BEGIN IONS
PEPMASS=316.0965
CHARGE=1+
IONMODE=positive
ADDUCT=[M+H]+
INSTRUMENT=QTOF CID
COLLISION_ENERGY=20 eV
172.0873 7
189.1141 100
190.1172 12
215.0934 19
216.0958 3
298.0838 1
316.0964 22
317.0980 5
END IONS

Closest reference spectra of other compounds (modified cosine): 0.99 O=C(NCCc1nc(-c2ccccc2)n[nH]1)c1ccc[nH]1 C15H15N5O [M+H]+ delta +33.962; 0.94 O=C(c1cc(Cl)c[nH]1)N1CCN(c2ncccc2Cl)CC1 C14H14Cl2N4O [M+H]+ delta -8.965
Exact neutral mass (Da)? 315.0887
Based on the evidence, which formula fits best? C15H14ClN5O
SMILES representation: O=C(NCCc1nc(-c2ccccc2)n[nH]1)c1cc(Cl)c[nH]1
